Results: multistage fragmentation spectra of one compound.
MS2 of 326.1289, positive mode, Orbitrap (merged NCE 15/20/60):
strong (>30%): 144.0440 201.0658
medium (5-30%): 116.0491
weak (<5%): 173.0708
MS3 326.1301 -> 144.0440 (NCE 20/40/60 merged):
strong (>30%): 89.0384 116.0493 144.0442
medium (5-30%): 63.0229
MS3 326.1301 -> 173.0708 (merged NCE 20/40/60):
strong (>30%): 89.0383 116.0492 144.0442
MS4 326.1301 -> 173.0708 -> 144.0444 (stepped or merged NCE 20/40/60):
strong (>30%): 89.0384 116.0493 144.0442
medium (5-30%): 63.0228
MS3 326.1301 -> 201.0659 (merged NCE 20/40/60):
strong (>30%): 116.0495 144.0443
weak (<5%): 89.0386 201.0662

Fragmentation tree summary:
C18H17FN3O2+ -(C9H11FN2O)-> C9H6NO+
C18H17FN3O2+ -(C8H8FNO)-> C10H9N2O+ -(CH3N)-> C9H6NO+
C18H17FN3O2+ -(C7H8FN)-> C11H9N2O2+
Adduct: [M+H]+
Formula: C18H16FN3O2
Smiles: Cc1ccc(NC(=O)CNC(=O)c2c[nH]c3ccccc23)cc1F
